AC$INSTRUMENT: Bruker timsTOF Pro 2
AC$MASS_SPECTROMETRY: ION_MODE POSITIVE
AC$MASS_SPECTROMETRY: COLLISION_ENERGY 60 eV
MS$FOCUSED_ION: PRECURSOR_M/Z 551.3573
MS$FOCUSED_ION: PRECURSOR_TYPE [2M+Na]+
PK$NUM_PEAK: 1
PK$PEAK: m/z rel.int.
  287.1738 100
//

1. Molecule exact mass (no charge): 264.1838
2. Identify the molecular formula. C15H24N2O2
3. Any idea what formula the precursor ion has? C30H48N4NaO4+
4. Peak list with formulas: 287.1738 C15H24N2NaO2+
